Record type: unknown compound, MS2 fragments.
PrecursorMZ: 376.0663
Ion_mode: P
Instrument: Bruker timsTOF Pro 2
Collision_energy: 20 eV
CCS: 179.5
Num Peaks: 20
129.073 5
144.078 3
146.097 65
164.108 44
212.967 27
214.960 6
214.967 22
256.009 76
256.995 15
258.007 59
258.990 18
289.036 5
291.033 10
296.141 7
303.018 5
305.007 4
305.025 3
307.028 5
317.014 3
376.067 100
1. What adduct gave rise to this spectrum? [M+H]+
2. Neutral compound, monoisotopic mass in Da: 375.0582
3. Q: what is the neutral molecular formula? C17H18BrN3O2
4. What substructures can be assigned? amide, benzene ring, morpholine, pyrazole, aryl bromide
5. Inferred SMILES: O=C(c1[nH]nc(C2CC2)c1Br)N1CCOC(c2ccccc2)C1
